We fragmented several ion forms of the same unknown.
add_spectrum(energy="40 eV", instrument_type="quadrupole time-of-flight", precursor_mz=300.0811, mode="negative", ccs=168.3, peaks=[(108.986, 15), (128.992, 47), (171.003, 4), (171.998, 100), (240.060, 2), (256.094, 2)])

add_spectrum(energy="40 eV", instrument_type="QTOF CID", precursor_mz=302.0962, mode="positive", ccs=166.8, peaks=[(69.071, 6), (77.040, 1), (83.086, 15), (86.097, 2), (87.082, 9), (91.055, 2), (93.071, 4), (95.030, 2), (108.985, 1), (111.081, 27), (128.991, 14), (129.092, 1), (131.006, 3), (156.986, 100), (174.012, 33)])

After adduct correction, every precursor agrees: 301.0884 from 300.0811 as [M-H]-, 301.0889 from 302.0962 as [M+H]+.
{"formula": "C14H17ClFNO3", "fragments": "from the [M-H]- precursor, 171.998 C7H4ClFNO-, 128.992 C6H3ClF-", "name": "3-[(4-chloro-3-fluorophenyl)formamido]-3,4-dimethylpentanoic acid", "smiles": "CC(C)C(C)(CC(=O)O)NC(=O)c1ccc(Cl)c(F)c1"}
